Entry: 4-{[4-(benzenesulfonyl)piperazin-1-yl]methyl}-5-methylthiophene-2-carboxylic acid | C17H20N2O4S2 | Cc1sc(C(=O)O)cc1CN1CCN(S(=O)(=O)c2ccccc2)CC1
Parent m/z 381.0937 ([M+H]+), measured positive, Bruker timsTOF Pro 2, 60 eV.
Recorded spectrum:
BIG PEAKS, > 30 %: 155.0168 [C7H7O2S+]. MID-SIZE PEAKS, 5–30 %: 77.0396 [C6H5+]; 109.0114 [C6H5S+]; 111.0270 [C6H7S+]; 127.0221 [C6H7OS+]; 137.0063 [C7H5OS+]. SMALL PEAKS, ≤ 5 %: 85.0114 [C4H5S+]; 99.0270 [C5H7S+].
CCS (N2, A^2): 187.4
